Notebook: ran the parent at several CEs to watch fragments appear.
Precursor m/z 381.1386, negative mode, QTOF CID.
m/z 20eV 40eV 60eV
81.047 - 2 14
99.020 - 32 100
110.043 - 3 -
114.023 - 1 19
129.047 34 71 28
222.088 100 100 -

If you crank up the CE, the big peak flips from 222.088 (C10H12N3O3-) to 99.020 (C3H3N2O2-).
Adduct: [M+HCOO]-
Fragments: 222.088 C10H12N3O3-, 129.047 C5H6FN2O-, 99.020 C3H3N2O2-
Formula: C13H19F3N4O3
Name: 2-({[1-(3,5-dimethyl-1,2-oxazol-4-yl)ethyl]carbamoyl}amino)-N-methyl-N-(2,2,2-trifluoroethyl)acetamide
Smiles: Cc1noc(C)c1C(C)NC(=O)NCC(=O)N(C)CC(F)(F)F
